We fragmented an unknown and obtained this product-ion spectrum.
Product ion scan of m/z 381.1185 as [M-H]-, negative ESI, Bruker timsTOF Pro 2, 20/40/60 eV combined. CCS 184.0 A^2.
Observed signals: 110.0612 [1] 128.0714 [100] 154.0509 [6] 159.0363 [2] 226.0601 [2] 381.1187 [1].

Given [M-H]-, one obtains M = 381.1185 + 1.0073 = 382.1258 Da.
135 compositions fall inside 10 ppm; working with C17H17F3N4O3 (+1.3 ppm; RDBE 10).
Annotated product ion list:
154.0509 C7H8NO3-, loss of C10H8F3N3
128.0714 C6H10NO2-, loss of C11H6F3N3O
Which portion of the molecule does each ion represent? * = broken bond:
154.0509 *C(=O)NC1CCC(C(=O)O)C1
128.0714 *NC1CCC(C(=O)O)C1
Identification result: rac-(1R,3S)-3-({[1-phenyl-5-(trifluoromethyl)-1H-pyrazol-4-yl]carbamoyl}amino)cyclopentane-1-carboxylic acid (C17H17F3N4O3) with SMILES C1(NC(=O)Nc2cnn(-c3ccccc3)c2C(F)(F)F)CCC(C(=O)O)C1.
